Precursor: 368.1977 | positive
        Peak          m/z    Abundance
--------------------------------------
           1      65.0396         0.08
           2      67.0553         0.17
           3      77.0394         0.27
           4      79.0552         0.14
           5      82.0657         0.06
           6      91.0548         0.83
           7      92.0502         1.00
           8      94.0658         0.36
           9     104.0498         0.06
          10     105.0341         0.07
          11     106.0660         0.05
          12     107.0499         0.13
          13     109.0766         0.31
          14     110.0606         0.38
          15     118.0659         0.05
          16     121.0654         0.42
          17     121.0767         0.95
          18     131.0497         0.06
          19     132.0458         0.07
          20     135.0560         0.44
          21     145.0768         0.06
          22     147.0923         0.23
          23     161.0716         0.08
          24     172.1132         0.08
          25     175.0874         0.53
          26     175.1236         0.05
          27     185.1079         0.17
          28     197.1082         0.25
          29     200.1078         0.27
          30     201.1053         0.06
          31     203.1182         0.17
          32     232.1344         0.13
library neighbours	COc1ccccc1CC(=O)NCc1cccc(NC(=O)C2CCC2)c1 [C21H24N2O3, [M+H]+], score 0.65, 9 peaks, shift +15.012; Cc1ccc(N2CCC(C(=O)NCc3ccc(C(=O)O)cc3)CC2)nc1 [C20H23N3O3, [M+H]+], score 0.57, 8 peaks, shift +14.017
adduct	[M+H]+
candidate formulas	C14H31ClN5O2P (+0.1 ppm), C21H25N3O3 (+2.3 ppm), C11H23F6N7 (-4.1 ppm), C14H30FN5OS2 (+7.7 ppm); 46 CHNOPSFCl formulas within 10 ppm
formula	C21H25N3O3
fragments	175.0874 C10H11N2O+, 135.0560 C7H7N2O+, 121.0767 C7H9N2+, 92.0502 C6H6N+, 91.0548 C7H7+
smiles	COC(C(=O)N1CCCC(C(=O)Nc2cccc(C)n2)C1)c1ccccc1
instrument	Bruker timsTOF Pro 2
collision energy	60 eV
ccs	182.8
